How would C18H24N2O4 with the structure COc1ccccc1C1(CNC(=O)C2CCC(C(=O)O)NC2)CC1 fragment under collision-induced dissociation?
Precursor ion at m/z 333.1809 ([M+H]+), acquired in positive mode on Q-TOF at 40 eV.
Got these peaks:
strong (>30%): 98.061 105.071 128.071 133.065 161.097 178.123
medium (5-30%): 82.066 146.073
Ion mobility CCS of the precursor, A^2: 180.7
